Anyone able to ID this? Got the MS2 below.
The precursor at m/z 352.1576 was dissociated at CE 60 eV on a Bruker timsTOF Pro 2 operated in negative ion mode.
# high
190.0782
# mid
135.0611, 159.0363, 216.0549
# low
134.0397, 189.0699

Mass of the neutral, [M-H]- basis: 352.1576 + 1.0073 = 353.1649 Da
Elemental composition C19H20FN5O (-0.9 ppm, RDBE 12), picked from 45 formulas within 10 ppm.
Major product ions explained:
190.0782 C10H9FN3-, loss of C9H10N2O
159.0363 C9H4FN2-, loss of C10H15N3O
Substructures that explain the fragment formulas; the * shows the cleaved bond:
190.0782 *Nc1[nH]nc(C)c1-c1cccc(F)c1
159.0363 *c1n[nH]c(*)c1-c1cccc(F)c1
Hence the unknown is N(C(=O)C1CCn2c(cnc2C)C1)c1[nH]nc(C)c1-c1cccc(F)c1, corresponding to C19H20FN5O.
